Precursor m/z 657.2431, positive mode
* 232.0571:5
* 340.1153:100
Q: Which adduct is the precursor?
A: [2M+Na]+
Q: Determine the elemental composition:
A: C17H19NO5
Q: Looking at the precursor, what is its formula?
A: C34H38N2NaO10+
Q: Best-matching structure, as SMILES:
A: C(=O)(NC(C)c1ccc(C)o1)c1cc(OC)c2c(c1)OCCO2
Q: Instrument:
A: Bruker timsTOF Pro 2
Q: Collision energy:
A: 40 eV
Q: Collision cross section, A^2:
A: 239.5
